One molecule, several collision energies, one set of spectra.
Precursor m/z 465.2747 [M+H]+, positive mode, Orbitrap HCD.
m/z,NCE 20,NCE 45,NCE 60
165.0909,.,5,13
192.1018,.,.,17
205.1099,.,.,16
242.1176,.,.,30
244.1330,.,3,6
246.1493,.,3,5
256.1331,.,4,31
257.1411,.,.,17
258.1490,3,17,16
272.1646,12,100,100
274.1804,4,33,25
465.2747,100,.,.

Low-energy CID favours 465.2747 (C28H37N2O4+), whereas high-energy CID favours 272.1646 (C17H22NO2+).
fragments: 274.1804 C17H24NO2+; 272.1646 C17H22NO2+; 258.1490 C16H20NO2+; 257.1411 C16H19NO2+; 256.1331 C16H18NO2+; 242.1176 C15H16NO2+; 205.1099 C12H15NO2+; 192.1018 C11H14NO2+
formula: C28H36N2O4
name: Psychotrine
smiles: CCC1CN2CCc3cc(OC)c(OC)cc3C2CC1CC1=NCCc2cc(O)c(OC)cc21
